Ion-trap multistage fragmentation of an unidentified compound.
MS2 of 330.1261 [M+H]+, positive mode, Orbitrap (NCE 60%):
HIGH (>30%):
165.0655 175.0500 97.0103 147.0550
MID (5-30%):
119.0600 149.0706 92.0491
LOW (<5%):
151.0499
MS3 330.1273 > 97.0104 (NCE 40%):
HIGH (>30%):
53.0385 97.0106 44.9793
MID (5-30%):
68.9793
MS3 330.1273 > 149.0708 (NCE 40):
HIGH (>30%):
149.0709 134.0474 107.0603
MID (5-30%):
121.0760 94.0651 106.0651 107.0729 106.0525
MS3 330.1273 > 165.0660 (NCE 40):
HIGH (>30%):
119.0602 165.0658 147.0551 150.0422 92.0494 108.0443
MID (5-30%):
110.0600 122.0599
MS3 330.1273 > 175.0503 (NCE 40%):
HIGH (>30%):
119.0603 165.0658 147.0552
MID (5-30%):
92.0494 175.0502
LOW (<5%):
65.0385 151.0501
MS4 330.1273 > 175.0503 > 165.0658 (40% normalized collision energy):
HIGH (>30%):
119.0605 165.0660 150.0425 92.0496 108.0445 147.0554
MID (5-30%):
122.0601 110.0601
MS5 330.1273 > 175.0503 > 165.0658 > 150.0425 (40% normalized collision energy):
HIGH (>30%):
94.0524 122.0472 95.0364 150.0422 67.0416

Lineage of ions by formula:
C17H20N3O2S+ -(C12H15N3O2)-> C5H5S+
C17H20N3O2S+ -(C9H11NOS)-> C8H9N2O+
C17H20N3O2S+ -(C8H13NS)-> C9H7N2O2+
What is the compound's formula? C17H19N3O2S
What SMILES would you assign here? CC(CNC(=O)c1ccc2[nH]c(=O)n(C)c2c1)Cc1cccs1
